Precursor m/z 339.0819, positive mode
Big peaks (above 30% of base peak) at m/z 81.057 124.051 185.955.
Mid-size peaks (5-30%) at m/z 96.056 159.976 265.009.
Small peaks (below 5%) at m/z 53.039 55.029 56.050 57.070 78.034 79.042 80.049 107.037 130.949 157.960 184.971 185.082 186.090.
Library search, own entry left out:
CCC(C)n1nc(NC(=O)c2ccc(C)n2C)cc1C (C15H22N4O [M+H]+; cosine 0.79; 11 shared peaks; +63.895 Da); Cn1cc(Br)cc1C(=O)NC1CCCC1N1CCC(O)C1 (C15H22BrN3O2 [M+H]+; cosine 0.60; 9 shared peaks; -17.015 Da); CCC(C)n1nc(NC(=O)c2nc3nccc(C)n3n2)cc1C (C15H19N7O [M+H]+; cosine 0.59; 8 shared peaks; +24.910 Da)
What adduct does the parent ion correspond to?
[M+H]+
What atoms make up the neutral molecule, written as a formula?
C14H19BrN4O
Fingerprint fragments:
57.070 = butyl cation
Compute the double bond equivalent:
7
Q: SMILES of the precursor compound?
C(=O)(Nc1cc(C)n(C(C)CC)n1)c1cc(Br)cn1C
MS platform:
Orbitrap ID-X
Which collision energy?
NCE 60
